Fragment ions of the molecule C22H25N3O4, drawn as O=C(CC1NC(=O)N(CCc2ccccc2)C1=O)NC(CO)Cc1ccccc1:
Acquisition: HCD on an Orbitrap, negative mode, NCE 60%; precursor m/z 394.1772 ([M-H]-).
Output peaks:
41.9979 = 100 / 59.0244 = 83 / 70.0291 = 3 / 71.0243 = 3 / 91.0544 = 7 / 95.0242 = 5 / 96.0082 = 50 / 98.0238 = 4 / 113.0348 = 8 / 118.0653 = 5
